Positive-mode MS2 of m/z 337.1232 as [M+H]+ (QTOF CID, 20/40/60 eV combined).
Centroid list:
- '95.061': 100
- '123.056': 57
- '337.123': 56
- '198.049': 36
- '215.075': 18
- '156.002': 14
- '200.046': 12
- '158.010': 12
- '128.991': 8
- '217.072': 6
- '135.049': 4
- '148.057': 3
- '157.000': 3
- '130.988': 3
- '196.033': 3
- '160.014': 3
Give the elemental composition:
C16H18ClFN4O
SMILES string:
Cc1cc(CC(=O)NC2CCN(c3ccc(Cl)c(F)c3)C2)n[nH]1
Give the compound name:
N-[1-(4-chloro-3-fluorophenyl)pyrrolidin-3-yl]-2-(5-methyl-1H-pyrazol-3-yl)acetamide
